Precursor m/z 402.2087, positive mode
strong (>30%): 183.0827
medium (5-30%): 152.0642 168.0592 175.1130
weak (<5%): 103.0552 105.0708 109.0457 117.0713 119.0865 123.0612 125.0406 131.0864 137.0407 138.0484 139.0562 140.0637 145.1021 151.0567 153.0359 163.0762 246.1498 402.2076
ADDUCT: [M+H]+
FORMULA: C23H28FNO4
FRAGMENTS: 183.0827 C10H12FO2+, 168.0592 C9H9FO2+, 152.0642 C9H9FO+, 139.0562 C8H8FO+
RDBE: 10
GROUPS: amide; methoxy; benzene ring; aryl fluoride
SMILES: c1(C)ccc(C2(C(=O)NC(C)c3cc(OC)c(OC)cc3F)CCOCC2)cc1
INSTRUMENT: Bruker timsTOF Pro 2
COLLISION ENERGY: stepped 20/40/60 eV
CCS: 195.0
